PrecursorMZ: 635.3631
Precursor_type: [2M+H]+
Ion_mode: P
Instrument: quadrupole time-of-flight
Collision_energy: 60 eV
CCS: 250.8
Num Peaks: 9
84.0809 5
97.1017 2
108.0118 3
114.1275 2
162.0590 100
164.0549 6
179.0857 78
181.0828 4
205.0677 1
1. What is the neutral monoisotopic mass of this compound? 317.1773
2. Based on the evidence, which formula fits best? C14H27N3O3S
3. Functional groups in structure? sulfonamide; urea; piperidine
4. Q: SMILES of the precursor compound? N(C(=O)NC1CCCCCC1)C1CCCN(S(C)(=O)=O)C1
